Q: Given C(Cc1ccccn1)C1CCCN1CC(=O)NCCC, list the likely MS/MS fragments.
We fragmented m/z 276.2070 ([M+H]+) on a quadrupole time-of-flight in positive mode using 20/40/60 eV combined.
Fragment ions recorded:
+++ (>30%): 189.139,276.208
++ (5-30%): 93.058,96.081,106.066,110.097,117.058,118.065,130.065,131.073,160.112
+ (<5%): 132.081
